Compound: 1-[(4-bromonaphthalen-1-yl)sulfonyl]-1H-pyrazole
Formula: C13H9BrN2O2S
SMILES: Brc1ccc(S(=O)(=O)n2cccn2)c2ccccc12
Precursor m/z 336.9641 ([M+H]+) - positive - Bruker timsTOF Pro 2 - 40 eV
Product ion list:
{"peak_list": [[126.0465, 84, "C10H6+"], [192.9651, 11], [204.9645, 100, "C10H6Br+"], [220.9587, 11]]}
Ion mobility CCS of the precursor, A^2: 159.8
